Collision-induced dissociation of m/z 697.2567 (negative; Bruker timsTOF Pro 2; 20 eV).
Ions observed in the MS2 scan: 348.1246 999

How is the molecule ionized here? [2M-H]-
Which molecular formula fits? C18H20FNO5
